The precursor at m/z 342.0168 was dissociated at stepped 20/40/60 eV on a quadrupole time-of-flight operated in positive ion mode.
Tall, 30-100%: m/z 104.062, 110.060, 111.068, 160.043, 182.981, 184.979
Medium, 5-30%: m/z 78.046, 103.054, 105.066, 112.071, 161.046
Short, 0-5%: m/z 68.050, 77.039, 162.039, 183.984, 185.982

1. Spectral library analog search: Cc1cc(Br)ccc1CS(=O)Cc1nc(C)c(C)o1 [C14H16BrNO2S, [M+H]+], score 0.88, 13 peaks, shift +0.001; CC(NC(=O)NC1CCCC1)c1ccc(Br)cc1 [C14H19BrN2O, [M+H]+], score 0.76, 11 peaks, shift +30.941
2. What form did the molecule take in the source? [M+H]+
3. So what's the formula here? C14H16BrNO2S
4. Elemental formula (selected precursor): C14H17BrNO2S+
5. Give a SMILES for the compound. Cc1nc(CS(=O)C(C)c2cccc(Br)c2)oc1C
